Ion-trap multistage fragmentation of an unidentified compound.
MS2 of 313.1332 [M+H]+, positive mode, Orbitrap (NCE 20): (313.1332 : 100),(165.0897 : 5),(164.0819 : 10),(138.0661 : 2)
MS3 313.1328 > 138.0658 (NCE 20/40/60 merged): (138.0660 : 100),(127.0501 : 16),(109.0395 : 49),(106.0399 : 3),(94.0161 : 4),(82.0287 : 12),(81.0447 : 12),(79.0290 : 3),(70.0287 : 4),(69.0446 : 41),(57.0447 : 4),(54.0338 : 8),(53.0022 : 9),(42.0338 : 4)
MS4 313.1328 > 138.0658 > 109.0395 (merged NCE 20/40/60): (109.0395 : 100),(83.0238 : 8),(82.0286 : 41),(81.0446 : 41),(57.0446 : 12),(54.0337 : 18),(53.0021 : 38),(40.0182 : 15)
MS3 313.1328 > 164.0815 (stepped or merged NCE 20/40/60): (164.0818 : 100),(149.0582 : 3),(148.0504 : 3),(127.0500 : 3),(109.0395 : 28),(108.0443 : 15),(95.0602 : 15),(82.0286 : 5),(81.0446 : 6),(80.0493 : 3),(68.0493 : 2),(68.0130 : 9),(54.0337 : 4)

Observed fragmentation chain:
C13H21N4O3S+ -(C7H13NO2S)-> C6H8N3O+ -(CH3N)-> C5H5N2O+
C13H21N4O3S+ -(C5H11NO2S)-> C8H10N3O+
Formula: C13H20N4O3S
Smiles: COc1ccnc(N2CC(CN(C)S(=O)(=O)C3CC3)C2)n1
